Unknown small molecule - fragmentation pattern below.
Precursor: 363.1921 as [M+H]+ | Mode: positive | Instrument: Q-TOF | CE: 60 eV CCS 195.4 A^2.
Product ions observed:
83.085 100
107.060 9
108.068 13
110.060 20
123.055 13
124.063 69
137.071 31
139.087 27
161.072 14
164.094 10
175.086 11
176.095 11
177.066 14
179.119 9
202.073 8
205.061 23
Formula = C19H26N2O5
Smiles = COc1ccc(NC(=O)C(C)(C)C(=O)O)cc1NC(=O)C1CCCCC1
